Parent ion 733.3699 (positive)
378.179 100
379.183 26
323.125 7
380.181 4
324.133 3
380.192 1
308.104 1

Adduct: [2M+Na]+
Formula: C20H25N3O3
Fragments: 378.179 C20H25N3NaO3+, 324.133 C16H19N3NaO3+
Rdbe: 10
Groups: amide, benzene ring, pyrazole
Smiles: CC1Cc2c(C(=O)NCc3ccccc3OCC3CC3)n[nH]c2C(C)O1
Instrument: Bruker timsTOF Pro 2
Collision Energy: 60 eV
Ccs: 268.4
